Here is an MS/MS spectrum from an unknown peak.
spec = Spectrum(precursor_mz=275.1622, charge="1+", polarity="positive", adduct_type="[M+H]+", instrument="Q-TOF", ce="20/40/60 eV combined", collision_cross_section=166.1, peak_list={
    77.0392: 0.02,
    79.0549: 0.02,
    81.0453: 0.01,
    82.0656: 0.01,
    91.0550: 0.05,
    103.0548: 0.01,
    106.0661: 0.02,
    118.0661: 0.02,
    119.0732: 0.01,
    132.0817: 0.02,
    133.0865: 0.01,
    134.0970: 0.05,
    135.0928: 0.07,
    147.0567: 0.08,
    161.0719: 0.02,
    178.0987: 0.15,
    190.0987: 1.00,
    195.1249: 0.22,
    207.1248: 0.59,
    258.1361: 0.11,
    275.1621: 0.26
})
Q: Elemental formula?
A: C13H18N6O
Q: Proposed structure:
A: NC(=O)c1cc(C2CCCN(Cc3ncc[nH]3)C2)n[nH]1
